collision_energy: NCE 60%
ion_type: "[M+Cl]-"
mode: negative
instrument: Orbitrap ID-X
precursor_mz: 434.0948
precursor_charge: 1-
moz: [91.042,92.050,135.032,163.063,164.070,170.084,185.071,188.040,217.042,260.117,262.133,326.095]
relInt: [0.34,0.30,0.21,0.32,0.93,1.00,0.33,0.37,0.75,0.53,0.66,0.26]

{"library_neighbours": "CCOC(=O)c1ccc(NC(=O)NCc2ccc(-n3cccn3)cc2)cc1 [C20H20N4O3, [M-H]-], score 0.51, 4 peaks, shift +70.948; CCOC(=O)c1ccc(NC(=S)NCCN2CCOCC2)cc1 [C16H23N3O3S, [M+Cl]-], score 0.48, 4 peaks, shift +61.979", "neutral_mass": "399.1253", "candidate_formulas": "C11H23FN7O4PS (0.0 ppm), C20H21N3O4S (+0.3 ppm), C15H19ClF5N5 (+1.2 ppm), C13H23F6N3S2 (+4.1 ppm); 78 CHNOPSFCl formulas within 5 ppm", "formula": "C20H21N3O4S", "name": "ETHYL 3-[2-METHYL-5-(3-METHYL-1H-PYRAZOL-5-YL)BENZENESULFONAMIDO]BENZOATE", "smiles": "CCOC(=O)c1cccc(NS(=O)(=O)c2cc(-c3cc(C)[nH]n3)ccc2C)c1"}
